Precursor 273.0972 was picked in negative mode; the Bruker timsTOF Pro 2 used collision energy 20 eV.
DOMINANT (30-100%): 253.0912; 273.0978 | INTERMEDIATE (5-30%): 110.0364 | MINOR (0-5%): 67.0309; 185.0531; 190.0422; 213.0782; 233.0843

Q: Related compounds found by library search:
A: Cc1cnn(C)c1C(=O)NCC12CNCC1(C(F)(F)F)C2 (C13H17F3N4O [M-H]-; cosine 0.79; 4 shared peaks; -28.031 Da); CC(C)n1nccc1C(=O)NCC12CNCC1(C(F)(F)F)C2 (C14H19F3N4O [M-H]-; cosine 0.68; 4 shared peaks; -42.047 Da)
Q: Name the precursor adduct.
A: [M-H]-
Q: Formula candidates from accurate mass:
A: C11H13F3N4O (+1.2 ppm), C8H14F4N4O2 (-3.0 ppm), C12H22Cl2F2 (-8.0 ppm); 27 CHNOPSFCl formulas within 10 ppm
Q: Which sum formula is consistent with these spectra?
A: C11H13F3N4O
Q: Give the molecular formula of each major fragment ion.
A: 253.0912 C11H11F2N4O-, 185.0531 C8H7F2N2O-, 110.0364 C4H4N3O-
Q: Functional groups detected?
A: amide, secondary amine, piperidine, pyrrolidine, pyrazole, trifluoromethyl
Q: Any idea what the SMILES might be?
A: N(CC12CNCC1(C(F)(F)F)C2)C(=O)c1ccn[nH]1
Q: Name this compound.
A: rac-N-{[(1R,5S)-5-(trifluoromethyl)-3-azabicyclo[3.1.0]hexan-1-yl]methyl}-1H-pyrazole-5-carboxamide
